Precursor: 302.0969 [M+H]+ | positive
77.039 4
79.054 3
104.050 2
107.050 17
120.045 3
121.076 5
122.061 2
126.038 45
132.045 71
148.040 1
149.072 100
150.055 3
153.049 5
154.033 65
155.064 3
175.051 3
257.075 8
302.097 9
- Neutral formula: C15H15N3O2S
- Which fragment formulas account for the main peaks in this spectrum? 149.072 C8H9N2O+; 126.038 C6H8NS+; 107.050 C7H7O+; 79.054 C6H7+; 77.039 C6H5+
- Translate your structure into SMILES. CCc1nc(Cc2nc(COc3ccccc3)no2)cs1
- MS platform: Bruker timsTOF Pro 2
- Collision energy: 20 eV
- CCS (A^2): 165.9
